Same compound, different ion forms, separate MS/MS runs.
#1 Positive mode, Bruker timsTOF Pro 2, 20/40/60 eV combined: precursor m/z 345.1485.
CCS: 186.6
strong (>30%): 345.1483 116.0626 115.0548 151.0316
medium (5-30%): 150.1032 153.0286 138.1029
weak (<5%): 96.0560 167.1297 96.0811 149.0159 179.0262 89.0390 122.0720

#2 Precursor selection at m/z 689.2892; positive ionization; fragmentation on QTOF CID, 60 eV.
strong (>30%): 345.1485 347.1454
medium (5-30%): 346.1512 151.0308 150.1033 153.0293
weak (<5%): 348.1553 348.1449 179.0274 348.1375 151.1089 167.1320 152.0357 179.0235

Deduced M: 344.1412 from 345.1485 as [M+H]+; 344.1410 from 689.2892 as [2M+H]+.
Q: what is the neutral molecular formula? C18H21ClN4O
Which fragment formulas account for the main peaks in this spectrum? from the [M+H]+ precursor, 151.0316 C9H8Cl+; 150.1032 C8H12N3+; 138.1029 C7H12N3+; 116.0626 C9H8+; 115.0548 C9H7+
Structure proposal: O=C(NCc1nnc2n1CCCCC2)C1(c2cccc(Cl)c2)CC1
